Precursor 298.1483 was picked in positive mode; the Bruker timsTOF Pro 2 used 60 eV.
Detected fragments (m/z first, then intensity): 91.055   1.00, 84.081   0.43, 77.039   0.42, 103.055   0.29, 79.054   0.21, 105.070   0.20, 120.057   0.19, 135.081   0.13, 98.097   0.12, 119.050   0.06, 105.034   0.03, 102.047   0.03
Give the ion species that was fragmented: [M+H]+
Elemental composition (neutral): C15H23NO3S
Name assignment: 1-(5-methoxy-2,4-dimethylbenzenesulfonyl)-2-methylpiperidine
SMILES: Cc1cc(C)c(OC)cc1S(=O)(=O)N1CCCCC1C
